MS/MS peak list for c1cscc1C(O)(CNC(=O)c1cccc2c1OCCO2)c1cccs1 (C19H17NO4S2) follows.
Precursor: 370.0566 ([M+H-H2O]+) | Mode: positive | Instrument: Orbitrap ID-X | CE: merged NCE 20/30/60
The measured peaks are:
<mzs>79.0539 107.0125 107.0488 121.0281 135.0439 163.0389 370.0562</mzs>
<intensities>3 8 7 2 2 100 16</intensities>
